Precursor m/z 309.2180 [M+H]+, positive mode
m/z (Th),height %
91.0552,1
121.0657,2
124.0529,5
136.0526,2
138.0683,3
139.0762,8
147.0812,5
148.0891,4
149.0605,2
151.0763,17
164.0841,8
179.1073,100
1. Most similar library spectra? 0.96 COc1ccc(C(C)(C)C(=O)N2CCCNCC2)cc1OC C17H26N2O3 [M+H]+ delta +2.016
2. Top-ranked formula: C17H28N2O3
3. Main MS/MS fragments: 179.1073 C11H15O2+; 164.0841 C10H12O2+; 139.0762 C8H11O2+
4. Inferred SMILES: CCCC(N)CNC(=O)C(C)(C)c1ccc(OC)c(OC)c1
5. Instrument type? Bruker timsTOF Pro 2
6. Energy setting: 40 eV
7. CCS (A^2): 182.1
